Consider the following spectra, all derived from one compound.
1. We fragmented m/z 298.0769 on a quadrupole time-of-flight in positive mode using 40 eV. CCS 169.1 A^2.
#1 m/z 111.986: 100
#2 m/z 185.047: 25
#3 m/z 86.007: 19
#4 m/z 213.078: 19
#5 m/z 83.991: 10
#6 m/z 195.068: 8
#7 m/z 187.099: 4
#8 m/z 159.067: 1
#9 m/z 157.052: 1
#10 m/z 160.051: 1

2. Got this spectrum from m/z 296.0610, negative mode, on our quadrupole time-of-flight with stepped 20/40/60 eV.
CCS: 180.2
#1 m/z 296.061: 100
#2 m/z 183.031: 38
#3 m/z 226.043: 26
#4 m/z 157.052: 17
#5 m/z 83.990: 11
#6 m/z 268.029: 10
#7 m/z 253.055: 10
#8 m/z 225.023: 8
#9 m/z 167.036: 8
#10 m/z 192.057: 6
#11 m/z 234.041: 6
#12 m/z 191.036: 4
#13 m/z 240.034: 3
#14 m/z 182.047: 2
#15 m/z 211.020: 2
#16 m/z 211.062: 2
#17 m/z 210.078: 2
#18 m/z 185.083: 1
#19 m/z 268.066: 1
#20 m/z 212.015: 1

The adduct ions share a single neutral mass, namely 297.0696 from 298.0769 as [M+H]+, 297.0683 from 296.0610 as [M-H]-.
formula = C14H11N5OS
fragments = from the [M+H]+ precursor, 213.078 C11H9N4O+, 185.047 C9H5N4O+, 111.986 C4H2NOS+, 86.007 C3H4NS+, 83.991 C3H2NS+
smiles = CCn1c(NC(=O)c2cscn2)nc2cc(C#N)ccc21
name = N-(5-cyano-1-ethyl-1H-1,3-benzodiazol-2-yl)-1,3-thiazole-4-carboxamide
